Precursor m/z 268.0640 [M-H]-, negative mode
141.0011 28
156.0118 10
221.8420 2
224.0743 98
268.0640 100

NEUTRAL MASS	269.0722
FORMULA	C12H15NO4S
SMILES	O=C(O)C1CCN(S(=O)(=O)c2ccccc2)CC1
INSTRUMENT	Orbitrap ID-X
COLLISION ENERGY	NCE 20%
